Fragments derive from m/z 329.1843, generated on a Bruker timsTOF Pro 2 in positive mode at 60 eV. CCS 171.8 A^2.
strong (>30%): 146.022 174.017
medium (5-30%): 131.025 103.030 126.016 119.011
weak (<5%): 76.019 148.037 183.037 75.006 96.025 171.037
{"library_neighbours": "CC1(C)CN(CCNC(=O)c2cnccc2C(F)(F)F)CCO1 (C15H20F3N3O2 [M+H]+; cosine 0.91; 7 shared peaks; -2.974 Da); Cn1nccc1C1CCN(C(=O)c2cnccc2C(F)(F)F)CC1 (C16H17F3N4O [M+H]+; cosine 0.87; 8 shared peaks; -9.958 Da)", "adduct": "[M+H]+", "formula": "C17H23F3N2O", "rdbe": "6", "smiles": "C1(CC)(CC)CCCN(C(=O)c2cnccc2C(F)(F)F)CC1"}
